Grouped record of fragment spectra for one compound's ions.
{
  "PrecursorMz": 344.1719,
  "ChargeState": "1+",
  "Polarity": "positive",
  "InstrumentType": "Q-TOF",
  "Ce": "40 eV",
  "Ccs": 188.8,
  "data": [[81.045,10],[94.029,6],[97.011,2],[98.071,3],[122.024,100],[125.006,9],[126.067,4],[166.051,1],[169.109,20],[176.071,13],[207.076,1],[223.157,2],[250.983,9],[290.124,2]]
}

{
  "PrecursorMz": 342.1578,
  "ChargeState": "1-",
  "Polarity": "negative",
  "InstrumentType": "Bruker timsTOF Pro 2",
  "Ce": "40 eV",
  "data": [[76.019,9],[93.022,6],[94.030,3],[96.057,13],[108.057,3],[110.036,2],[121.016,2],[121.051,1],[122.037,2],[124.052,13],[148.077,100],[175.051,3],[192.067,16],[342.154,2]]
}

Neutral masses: 343.1646 from 344.1719 as [M+H]+; 343.1651 from 342.1578 as [M-H]-.
State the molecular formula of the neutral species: C17H21N5O3. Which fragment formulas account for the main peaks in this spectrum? from the [M-H]- precursor, 192.067 C10H10NO3-, 148.077 C9H10NO-, 124.052 C5H6N3O-, 96.057 C4H6N3-, 76.019 C5H2N-. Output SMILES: Cc1n[nH]c(C2CN(C(=O)c3ccc(OCC4CC4)nc3)CCO2)n1.
